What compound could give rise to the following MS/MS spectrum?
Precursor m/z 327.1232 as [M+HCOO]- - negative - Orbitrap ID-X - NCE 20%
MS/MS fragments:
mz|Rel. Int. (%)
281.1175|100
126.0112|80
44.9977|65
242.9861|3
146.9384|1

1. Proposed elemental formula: C13H19ClN4O
2. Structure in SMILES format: O=C(NCCN1CCNCC1)Nc1ccc(Cl)cc1
